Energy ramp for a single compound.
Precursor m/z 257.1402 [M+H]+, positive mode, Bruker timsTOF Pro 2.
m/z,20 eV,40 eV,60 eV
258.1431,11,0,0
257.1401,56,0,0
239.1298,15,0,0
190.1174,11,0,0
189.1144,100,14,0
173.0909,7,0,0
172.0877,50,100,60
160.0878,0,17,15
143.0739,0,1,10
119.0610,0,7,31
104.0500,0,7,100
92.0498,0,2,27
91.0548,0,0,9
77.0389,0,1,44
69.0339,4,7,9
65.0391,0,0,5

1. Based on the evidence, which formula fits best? C14H16N4O
2. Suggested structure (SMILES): O=C(NCCc1nc(-c2ccccc2)n[nH]1)C1CC1
